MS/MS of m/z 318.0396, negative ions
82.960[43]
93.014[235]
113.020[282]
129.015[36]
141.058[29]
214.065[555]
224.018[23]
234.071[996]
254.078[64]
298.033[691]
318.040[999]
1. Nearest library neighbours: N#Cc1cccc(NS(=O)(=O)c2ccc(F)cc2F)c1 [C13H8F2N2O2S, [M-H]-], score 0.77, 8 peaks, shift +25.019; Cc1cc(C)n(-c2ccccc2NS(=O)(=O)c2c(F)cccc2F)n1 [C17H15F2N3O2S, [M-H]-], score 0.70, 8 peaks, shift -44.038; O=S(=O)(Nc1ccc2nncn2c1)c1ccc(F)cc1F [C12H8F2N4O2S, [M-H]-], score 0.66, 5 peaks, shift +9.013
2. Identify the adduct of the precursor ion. [M-H]-
3. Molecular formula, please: C16H11F2NO2S
4. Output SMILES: O=S(=O)(Nc1ccc2ccccc2c1)c1c(F)cccc1F
5. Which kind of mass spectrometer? Orbitrap ID-X
6. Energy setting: merged NCE 20/30/60
